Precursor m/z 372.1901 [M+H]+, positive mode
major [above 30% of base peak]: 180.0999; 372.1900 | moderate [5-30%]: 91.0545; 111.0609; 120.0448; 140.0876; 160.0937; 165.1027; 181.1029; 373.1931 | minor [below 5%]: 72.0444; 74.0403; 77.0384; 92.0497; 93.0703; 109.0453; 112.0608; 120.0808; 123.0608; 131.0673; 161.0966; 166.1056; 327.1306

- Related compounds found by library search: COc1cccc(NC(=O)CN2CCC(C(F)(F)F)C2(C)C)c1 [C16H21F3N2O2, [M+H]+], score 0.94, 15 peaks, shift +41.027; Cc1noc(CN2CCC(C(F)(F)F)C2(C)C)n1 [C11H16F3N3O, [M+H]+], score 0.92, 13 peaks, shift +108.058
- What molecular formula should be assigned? C18H24F3N3O2
- Assign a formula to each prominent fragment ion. 180.0999 C8H13F3N+; 165.1027 C9H13N2O+; 160.0937 C8H12F2N+; 120.0448 C7H6NO+; 111.0609 C7H8F+
- Connectivity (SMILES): CN(C)C(=O)c1cccc(NC(=O)CN2CCC(C(F)(F)F)C2(C)C)c1
- Instrument: Bruker timsTOF Pro 2
- CE: stepped 20/40/60 eV
- Collision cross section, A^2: 185.2
